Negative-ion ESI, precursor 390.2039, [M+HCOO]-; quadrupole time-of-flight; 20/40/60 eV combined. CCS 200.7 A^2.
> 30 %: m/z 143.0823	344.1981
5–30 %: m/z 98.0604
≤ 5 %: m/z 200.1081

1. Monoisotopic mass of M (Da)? 345.2052
2. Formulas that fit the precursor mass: C19H27N3O3 (+1.3 ppm), C16H31ClF3NO (+3.1 ppm), C19H27F4N (-6.6 ppm); 27 CHNOPSFCl formulas within 10 ppm
3. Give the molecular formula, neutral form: C19H27N3O3
4. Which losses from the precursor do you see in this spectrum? CH2O2 (formic acid from the adduct) to 344.1981
5. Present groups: amide, alcohol, tertiary amine, benzene ring, piperidine
6. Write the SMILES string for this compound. NC(=O)C1(O)CCCN(CCC(=O)NC2CCCc3ccccc32)C1
